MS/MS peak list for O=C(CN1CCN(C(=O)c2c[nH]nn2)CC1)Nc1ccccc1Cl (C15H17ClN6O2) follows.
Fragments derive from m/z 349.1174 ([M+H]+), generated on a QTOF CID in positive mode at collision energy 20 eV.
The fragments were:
large, 30-100%: [97.077, 194.104, 349.118]
medium, 5-30%: [70.029, 99.092, 166.098, 184.109, 252.090]
small, 0-5%: [84.068, 99.056, 139.062, 236.095, 293.119]
